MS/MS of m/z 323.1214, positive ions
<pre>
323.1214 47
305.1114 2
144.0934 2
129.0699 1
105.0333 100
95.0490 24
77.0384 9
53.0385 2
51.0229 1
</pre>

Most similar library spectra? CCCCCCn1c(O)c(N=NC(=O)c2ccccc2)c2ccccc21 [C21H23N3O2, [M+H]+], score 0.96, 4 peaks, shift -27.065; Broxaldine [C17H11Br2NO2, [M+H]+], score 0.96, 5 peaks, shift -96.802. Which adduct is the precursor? [M+H]+. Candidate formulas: C19H18N2OS (+0.4 ppm), C15H21ClF2O3 (-1.9 ppm), C11H22N4O3S2 (+2.5 ppm), C9H19N6O5P (-4.1 ppm), C16H16F6 (-4.6 ppm); 29 CHNOPSFCl formulas within 5 ppm. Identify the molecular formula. C19H18N2OS. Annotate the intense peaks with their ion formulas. 105.0333 C7H5O+, 77.0384 C6H5+. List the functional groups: amide; benzene ring; thiazole. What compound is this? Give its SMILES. Cc1cc(C)c(-c2csc(NC(=O)c3ccccc3)n2)c(C)c1. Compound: INH6. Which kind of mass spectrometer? Orbitrap ID-X. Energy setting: stepped or merged NCE 20/45/60.
